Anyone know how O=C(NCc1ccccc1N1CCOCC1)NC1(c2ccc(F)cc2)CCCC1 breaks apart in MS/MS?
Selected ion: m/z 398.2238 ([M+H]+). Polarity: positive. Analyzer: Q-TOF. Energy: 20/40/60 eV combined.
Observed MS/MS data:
{"peaks": [[91.055, 3], [109.045, 41], [117.058, 4], [118.066, 11], [120.081, 8], [130.066, 2], [131.073, 4], [132.081, 4], [133.089, 3], [146.097, 17], [148.112, 15], [163.092, 21], [164.107, 29], [176.107, 100], [219.113, 35], [236.140, 23], [398.225, 43]]}
